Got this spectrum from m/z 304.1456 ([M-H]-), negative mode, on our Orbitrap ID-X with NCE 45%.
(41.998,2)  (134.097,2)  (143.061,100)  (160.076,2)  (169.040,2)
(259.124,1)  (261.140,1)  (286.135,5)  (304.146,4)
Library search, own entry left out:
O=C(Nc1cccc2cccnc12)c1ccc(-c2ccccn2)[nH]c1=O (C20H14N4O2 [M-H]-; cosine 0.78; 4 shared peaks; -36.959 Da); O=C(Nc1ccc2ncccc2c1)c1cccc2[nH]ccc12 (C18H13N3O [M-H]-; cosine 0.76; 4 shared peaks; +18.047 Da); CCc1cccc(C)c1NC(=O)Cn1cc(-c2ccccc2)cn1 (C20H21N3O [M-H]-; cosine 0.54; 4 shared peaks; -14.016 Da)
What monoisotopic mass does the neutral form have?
305.1528
Possible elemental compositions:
C19H19N3O (+0.2 ppm), C11H20F5N3O (+0.7 ppm), C11H21ClFN7 (-0.7 ppm), C16H20FN3O2 (-3.5 ppm), C7H22F2N7O2P (-3.9 ppm); 10 CHNOPSFCl formulas within 5 ppm
Best-fit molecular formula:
C19H19N3O
Identify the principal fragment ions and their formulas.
286.135 C19H16N3-, 143.061 C9H7N2-
Which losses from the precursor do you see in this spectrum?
H2O (water) to 286.135
Diagnostic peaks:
41.998 = cyanate
Translate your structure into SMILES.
Cc1cc(C)cc(C)c1NC(=O)c1cc2ccccc2nc1N
